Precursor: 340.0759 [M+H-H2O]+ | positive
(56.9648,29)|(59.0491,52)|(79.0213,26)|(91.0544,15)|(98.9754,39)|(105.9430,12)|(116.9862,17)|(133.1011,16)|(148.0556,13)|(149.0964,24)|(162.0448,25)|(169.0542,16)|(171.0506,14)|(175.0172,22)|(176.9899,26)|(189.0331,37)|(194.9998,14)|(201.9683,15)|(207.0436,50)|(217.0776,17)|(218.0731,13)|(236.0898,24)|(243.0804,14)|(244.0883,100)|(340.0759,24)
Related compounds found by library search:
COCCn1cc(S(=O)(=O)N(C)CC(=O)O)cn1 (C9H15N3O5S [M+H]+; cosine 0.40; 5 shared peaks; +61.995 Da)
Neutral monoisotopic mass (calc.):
357.0795
Which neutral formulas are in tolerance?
C14H16FN3O5S (-0.8 ppm), C10H12F5N7S (-0.9 ppm), C15H20NO5PS (-2.2 ppm), C8H19Cl2F2N5O4 (+2.7 ppm), C20H12ClN5 (+3.0 ppm); 57 CHNOPSFCl formulas within 5 ppm
Based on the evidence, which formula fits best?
C14H16FN3O5S
Putative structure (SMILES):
COCCn1cc(S(=O)(=O)Nc2c(F)ccc(C)c2C(=O)O)cn1
MS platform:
Orbitrap ID-X, MSn scans merged into one pseudo-MS2
Energy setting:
NCE 20/30/40/60 merged
